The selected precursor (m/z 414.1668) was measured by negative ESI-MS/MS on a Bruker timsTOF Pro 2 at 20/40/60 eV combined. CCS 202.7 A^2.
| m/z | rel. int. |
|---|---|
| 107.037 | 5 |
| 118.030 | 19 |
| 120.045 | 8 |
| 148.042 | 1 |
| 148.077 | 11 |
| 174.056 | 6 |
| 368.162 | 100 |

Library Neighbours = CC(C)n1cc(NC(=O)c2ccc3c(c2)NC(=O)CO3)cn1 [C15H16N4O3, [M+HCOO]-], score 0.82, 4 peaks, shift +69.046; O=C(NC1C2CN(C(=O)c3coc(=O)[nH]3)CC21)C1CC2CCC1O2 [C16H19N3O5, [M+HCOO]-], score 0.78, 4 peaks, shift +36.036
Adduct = [M+HCOO]-
Formula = C20H23N3O4
Fragments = 368.162 C20H22N3O4-; 174.056 C10H8NO2-; 148.077 C9H10NO-; 120.045 C7H6NO-; 118.030 C7H4NO-
Smiles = O=C(CN1CCOc2ccccc21)NC1CCN(C(=O)c2ccco2)CC1
